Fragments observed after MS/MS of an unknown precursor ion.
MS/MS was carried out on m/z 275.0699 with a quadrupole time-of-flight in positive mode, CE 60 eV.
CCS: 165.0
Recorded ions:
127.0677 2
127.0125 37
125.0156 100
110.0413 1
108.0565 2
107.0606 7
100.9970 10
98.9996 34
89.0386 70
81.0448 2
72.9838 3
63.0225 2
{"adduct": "[M+H]+", "neutral_mass": "274.0621", "precursor_ion": "C13H12ClN4O+", "fragments": "125.0156 C7H6Cl+, 89.0386 C7H5+", "diagnostic_ions": "125.0156 = chlorobenzyl", "formula": "C13H11ClN4O", "rdbe": "10", "groups": "benzene ring, pyrazole, pyrimidine, aryl chloride", "name": "5-[(3-chlorophenyl)methyl]-1-methyl-1H,4H,5H-pyrazolo[3,4-d]pyrimidin-4-one", "smiles": "Cn1ncc2c(=O)n(Cc3cccc(Cl)c3)cnc21"}
